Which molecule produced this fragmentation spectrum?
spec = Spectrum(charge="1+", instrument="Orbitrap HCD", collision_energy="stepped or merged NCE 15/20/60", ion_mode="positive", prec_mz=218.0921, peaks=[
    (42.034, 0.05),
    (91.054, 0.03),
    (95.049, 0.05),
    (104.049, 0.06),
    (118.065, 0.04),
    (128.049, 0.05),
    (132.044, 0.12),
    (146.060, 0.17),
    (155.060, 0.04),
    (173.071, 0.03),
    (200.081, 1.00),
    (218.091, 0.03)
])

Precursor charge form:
[M+H]+
What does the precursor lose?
H2O (water) to 200.081
Neutral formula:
C11H11N3O2
Please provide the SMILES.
Cn1cc(Nc2ccccc2)c(C(=O)O)n1
